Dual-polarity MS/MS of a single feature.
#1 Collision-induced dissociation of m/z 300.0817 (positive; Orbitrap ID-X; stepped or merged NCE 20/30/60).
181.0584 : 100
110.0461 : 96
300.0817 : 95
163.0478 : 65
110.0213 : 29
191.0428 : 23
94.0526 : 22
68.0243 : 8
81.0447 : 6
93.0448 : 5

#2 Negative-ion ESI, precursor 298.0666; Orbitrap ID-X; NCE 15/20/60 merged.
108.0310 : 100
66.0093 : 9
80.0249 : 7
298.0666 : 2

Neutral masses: 299.0744 from 300.0817 as [M+H]+, 299.0739 from 298.0666 as [M-H]-.
formula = C10H8F3N7O
fragments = from the [M-H]- precursor, 108.0310 C3H2N5-, 66.0093 C2N3-
smiles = FC(F)(F)Cn1ccc(Cc2nc(-c3ncn[nH]3)no2)n1
